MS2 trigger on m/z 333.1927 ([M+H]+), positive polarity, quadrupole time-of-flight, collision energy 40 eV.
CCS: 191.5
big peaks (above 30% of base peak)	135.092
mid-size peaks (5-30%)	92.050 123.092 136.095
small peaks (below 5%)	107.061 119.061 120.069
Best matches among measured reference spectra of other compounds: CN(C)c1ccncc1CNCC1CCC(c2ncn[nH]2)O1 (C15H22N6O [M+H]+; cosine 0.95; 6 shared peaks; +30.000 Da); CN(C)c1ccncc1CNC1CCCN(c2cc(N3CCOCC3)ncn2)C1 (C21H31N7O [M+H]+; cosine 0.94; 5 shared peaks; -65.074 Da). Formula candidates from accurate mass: C17H24N4O3 (+1.8 ppm), C11H26F2N4O5 (-5.1 ppm), C17H24F4N2 (-6.4 ppm), C14H28N4O3S (-8.4 ppm); 26 CHNOPSFCl formulas within 10 ppm. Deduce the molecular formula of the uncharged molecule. C17H24N4O3. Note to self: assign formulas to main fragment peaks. 135.092 C8H11N2+, 123.092 C7H11N2+, 107.061 C6H7N2+, 92.050 C6H6N+. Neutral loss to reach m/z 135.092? C9H14N2O3. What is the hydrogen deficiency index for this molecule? 8. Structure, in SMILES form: CN(C)c1cccnc1CNC(=O)c1cc(COC(C)(C)C)on1.
